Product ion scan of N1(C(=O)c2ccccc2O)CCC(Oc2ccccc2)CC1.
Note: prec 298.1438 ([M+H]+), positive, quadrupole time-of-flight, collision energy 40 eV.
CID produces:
121.029=100% [C7H5O2+]|84.081=23% [C5H10N+]|93.034=9% [C6H5O+]|204.102=4% [C12H14NO2+]|178.123=3% [C11H16NO+]
CCS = 173.3
